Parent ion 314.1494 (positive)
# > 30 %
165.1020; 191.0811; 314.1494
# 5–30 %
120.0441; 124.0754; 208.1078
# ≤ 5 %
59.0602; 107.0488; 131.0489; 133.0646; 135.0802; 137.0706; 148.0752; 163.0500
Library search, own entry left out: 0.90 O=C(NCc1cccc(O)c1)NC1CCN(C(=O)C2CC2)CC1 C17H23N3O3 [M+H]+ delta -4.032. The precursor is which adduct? [M+H]+. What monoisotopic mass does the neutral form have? 313.1426. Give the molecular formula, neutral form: C17H19N3O3. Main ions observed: 191.0811 C10H11N2O2+, 165.1020 C9H13N2O+, 124.0754 C7H10NO+. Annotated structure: CCOc1ccccc1C=NNC(=O)Nc1ccc(OC)cc1. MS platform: Orbitrap ID-X. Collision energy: 20% (normalized).
